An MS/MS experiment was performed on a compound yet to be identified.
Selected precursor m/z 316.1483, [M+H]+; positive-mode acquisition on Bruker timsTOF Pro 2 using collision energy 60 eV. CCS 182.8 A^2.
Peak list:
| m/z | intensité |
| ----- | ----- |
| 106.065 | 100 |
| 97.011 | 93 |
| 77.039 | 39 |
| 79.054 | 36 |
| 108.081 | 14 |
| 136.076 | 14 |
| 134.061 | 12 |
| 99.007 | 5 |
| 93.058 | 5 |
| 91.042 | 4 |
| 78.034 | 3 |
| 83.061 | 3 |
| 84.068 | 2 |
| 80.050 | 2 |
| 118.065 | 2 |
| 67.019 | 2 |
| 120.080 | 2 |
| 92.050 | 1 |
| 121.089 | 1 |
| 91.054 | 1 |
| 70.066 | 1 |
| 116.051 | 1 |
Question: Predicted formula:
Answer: C17H21N3OS
Question: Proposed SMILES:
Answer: Cc1ccc(C(=O)N2CCN(Cc3ccsc3)CC2)c(C)n1
